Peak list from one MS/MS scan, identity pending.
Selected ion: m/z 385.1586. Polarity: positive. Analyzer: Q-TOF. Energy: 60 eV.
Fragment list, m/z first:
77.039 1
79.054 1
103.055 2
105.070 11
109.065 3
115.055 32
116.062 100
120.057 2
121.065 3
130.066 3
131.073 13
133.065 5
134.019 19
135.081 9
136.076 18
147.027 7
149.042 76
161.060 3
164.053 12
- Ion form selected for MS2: [M+H]+
- Monoisotopic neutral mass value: 384.1508
- Determine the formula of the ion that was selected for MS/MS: C21H25N2O3S+
- Fragment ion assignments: 149.042 C9H9S+, 116.062 C9H8+, 115.055 C9H7+
- What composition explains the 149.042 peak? C9H9S+
- Precursor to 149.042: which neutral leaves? C12H16N2O3
- Determine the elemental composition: C21H24N2O3S
- Unsaturation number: 11
- Groups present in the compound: amide, methoxy, thioether, benzene ring
- Identify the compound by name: N-(3,4-dihydro-2H-1-benzothiopyran-4-yl)-3-acetamido-3-(4-methoxyphenyl)propanamide
- Structure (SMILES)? COc1ccc(C(CC(=O)NC2CCSc3ccccc32)NC(C)=O)cc1
